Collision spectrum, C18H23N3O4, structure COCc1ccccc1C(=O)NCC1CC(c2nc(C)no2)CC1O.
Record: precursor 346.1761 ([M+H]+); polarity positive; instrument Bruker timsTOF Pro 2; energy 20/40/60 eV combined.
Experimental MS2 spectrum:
<pre>
* (77.0386,5) (C6H5+)
* (79.0539,4) (C6H7+)
* (83.0252,2) (C3H3N2O+)
* (91.0546,18) (C7H7+)
* (107.0499,5) (C7H7O+)
* (116.0496,9) (C8H6N+)
* (119.0499,17) (C8H7O+)
* (134.0605,16) (C8H8NO+)
* (146.0610,15) (C9H8NO+)
* (149.0605,100) (C9H9O2+)
* (160.0396,2) (C9H6NO2+)
* (163.0867,5) (C9H11N2O+)
* (296.1401,13) (C17H18N3O2+)
* (314.1503,63) (C17H20N3O3+)
* (346.1757,8) (C18H24N3O4+)
</pre>
Collision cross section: 187.7
